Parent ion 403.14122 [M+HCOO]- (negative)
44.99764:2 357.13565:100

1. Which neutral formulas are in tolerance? C21H18N4O2 (+0.1 ppm), C13H22N6O4S (+1.9 ppm), C9H21F2N8O3P (-3.4 ppm), C15H29Cl2FN2S (+4.9 ppm), C10H20F2N6O6 (+5.0 ppm); 42 CHNOPSFCl formulas within 5 ppm
2. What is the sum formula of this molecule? C21H18N4O2
3. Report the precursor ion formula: C22H19N4O4-
4. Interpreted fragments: 357.13565 C21H17N4O2-
5. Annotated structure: O=C(Cc1nnc(-c2ccc3ncccc3c2)o1)NCCc1ccccc1
6. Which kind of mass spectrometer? Orbitrap ID-X
7. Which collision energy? NCE 15
